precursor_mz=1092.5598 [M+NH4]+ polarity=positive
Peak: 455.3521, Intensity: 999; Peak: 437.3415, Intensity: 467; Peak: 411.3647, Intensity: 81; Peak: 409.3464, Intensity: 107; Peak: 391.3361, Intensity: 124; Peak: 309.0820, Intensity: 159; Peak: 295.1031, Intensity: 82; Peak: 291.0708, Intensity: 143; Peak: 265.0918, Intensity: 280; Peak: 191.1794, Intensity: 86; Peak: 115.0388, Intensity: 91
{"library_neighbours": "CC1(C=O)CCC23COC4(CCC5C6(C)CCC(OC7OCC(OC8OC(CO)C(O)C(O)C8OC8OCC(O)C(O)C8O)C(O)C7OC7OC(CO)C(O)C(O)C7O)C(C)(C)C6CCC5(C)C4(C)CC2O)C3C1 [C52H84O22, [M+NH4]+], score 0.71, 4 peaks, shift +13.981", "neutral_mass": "1074.5247", "formula": "C52H82O23", "smiles": "CC1(C)CCC2(C(=O)OC3OC(CO)C(O)C(O)C3O)C(O)CC3(C)C(=CCC4C5(C)CCC(OC6OC(C(=O)O)C(OC7OCC(O)C(O)C7O)C(OC7OCC(O)(CO)C7O)C6O)C(C)(C)C5CCC43C)C2C1", "instrument": "Orbitrap ID-X", "collision_energy": "NCE 15"}
